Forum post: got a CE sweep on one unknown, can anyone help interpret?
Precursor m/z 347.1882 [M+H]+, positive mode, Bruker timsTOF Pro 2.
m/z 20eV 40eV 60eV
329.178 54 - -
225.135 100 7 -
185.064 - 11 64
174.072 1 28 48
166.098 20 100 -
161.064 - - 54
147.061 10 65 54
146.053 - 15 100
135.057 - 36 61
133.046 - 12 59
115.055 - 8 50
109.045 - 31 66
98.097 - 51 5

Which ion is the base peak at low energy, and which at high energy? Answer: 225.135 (C10H17N4O2+) and 146.053 (C10H7F+), respectively.
Fragments	329.178 C18H22FN4O+, 225.135 C10H17N4O2+, 174.072 C11H9FN+, 161.064 C10H8FN+, 147.061 C10H8F+, 146.053 C10H7F+, 133.046 C9H6F+, 109.045 C7H6F+
Formula	C18H23FN4O2
Smiles	CC(C)CCn1cc(C(=O)N2CC(O)CC2c2cccc(F)c2)nn1
